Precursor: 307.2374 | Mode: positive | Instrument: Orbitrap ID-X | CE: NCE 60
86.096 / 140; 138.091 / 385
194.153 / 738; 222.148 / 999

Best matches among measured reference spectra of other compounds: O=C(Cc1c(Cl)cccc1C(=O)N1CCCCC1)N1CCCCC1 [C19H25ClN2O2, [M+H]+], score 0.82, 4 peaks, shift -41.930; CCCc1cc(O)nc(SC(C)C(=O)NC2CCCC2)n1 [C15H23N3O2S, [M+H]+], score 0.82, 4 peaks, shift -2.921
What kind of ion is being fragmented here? [M+H]+
Formulas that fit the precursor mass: C13H31ClN6 (+0.8 ppm), C18H30N2O2 (-2.0 ppm), C11H27FN8O (+3.1 ppm), C11H30N8S (-4.2 ppm)
Deduce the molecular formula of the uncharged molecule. C18H30N2O2
What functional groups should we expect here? amide, ketone, tertiary amine, piperidine
Putative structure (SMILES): C1CCCCN1CCNC(=O)C12CCC(C)(C(=O)C1)C2(C)C
